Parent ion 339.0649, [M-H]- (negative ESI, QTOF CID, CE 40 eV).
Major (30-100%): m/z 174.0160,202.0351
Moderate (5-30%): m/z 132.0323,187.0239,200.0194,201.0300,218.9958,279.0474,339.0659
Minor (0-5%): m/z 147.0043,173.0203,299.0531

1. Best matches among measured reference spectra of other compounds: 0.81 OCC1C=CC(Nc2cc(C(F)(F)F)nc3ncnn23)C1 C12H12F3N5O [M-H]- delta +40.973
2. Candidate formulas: C11H14F2N2O8 (+1.0 ppm), C13H11F3N6S (+1.1 ppm), C12H13ClF4N4O (+2.3 ppm), C11H18Cl2N4O4 (+4.9 ppm), C13H6F2N10 (-6.8 ppm); 113 CHNOPSFCl formulas within 10 ppm
3. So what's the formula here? C13H11F3N6S
4. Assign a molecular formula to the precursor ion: C13H10F3N6S-
5. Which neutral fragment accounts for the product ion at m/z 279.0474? F3H3
6. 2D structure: n1cnn2c(NCc3csc(C4CC4)n3)cc(C(F)(F)F)nc12
7. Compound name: N-[(2-cyclopropyl-1,3-thiazol-4-yl)methyl]-5-(trifluoromethyl)-[1,2,4]triazolo[1,5-a]pyrimidin-7-amine
